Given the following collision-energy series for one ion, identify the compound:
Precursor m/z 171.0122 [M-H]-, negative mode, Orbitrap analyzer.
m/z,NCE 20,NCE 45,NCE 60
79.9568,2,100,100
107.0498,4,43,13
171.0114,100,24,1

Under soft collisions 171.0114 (C7H7O3S-) leads; under hard collisions 79.9568 (O3S-) leads.
Which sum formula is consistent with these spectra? C7H8O3S
Can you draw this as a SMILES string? Cc1ccc(S(=O)(=O)O)cc1
Best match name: P-toluenesulfonic acid
